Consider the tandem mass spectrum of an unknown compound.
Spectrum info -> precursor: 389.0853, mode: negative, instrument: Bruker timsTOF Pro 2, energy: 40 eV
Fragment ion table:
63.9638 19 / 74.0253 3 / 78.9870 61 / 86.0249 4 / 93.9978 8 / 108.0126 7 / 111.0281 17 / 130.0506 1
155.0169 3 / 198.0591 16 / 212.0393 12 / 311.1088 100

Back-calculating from [M-H]-, 389.0853 + 1.0073 yields a neutral mass of 390.0926 Da.
The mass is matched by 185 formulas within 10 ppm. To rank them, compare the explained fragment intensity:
C14H20FN4O4PS -0.3 ppm, 100%
C13H16F2N6O4S +1.0 ppm, 100%
C12H23FN2O7S2 -1.3 ppm, 100%
C15H22N2O6S2 +1.7 ppm, 100%
C18H19ClN4O2S +2.2 ppm, 100%
Rather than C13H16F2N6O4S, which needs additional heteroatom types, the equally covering C15H22N2O6S2 is selected (+1.7 ppm, RDBE 6).
Fragment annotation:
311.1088 C14H19N2O4S-, loss of CH2O2S
198.0591 C9H12NO2S-, loss of C6H9NO4S
111.0281 C6H7S-, loss of C9H14N2O6S
108.0126 C2H6NO2S-, loss of C13H15NO4S
93.9978 CH4NO2S-, loss of C14H17NO4S
78.9870 CH3O2S-, loss of C14H18N2O4S
63.9638 O2S-, loss of C15H21N2O4S
Putative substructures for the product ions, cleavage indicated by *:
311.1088 *N(CC(=O)O)CC1CN(C(=O)c2cc(C)c(C)s2)CCO1
198.0591 *OCCN(*)C(=O)c1cc(C)c(C)s1
111.0281 *c1cc(C)c(C)s1
93.9978 *N(*)S(C)(=O)=O
Compound: Cc1cc(C(=O)N2CCOC(CN(CC(=O)O)S(C)(=O)=O)C2)sc1C; Formula: C15H22N2O6S2
